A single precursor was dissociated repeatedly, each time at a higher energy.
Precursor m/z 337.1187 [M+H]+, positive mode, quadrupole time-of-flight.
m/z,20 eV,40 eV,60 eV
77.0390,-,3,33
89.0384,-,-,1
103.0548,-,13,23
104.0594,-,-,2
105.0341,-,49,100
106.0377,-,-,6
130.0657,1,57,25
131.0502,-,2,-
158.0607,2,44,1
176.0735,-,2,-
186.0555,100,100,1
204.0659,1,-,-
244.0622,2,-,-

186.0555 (C11H8NO2+) rules the low-energy spectrum, and 105.0341 (C7H5O+) rules the high-energy one.
Question: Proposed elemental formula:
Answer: C19H16N2O4
Question: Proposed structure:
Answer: c1ccccc1-c1oc(C)nc1C(=O)OCC(=O)Nc1ccccc1
Question: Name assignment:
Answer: (phenylcarbamoyl)methyl 2-methyl-5-phenyl-1,3-oxazole-4-carboxylate
